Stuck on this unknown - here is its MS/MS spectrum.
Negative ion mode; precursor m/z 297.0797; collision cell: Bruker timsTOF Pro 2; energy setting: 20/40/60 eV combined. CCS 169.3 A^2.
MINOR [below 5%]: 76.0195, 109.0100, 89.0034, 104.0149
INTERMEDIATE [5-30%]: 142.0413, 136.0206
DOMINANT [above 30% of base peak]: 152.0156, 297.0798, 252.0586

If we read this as [M-H]-, the neutral should be 297.0797 + 1.0073 = 298.0870 Da.
There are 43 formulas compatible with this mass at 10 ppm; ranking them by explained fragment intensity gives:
C16H15N2O2P -0.5 ppm, 100%
C17H15ClN2O -1.1 ppm, 100%
C15H11FN4O2 +1.3 ppm, 100%
C18H10N4O +5.1 ppm, 100%
Coverage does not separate C15H11FN4O2 from C18H10N4O; the formula is C15H11FN4O2 (+1.3 ppm, RDBE 12).
Fragment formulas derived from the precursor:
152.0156 C7H3FNO2-, loss of C8H7N3
142.0413 C8H4N3-, loss of C7H6FNO2
136.0206 C7H3FNO-, loss of C8H7N3O
Which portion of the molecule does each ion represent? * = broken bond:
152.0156 *C(=O)Nc1cc(F)ccc1O
142.0413 *c1cc(-n2cccn2)ccn1
136.0206 *C(=O)Nc1cc(F)ccc1*
The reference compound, Oc1ccc(F)cc1NC(=O)c1cc(-n2cccn2)ccn1, has the formula C15H11FN4O2.
